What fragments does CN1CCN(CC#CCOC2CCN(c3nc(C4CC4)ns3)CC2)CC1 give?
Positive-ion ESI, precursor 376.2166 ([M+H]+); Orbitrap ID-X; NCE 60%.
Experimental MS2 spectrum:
**INTENSE** 154.0428,113.1067,70.0647,58.0648
**MODERATE** 208.0899,141.0476,114.0366,98.0834
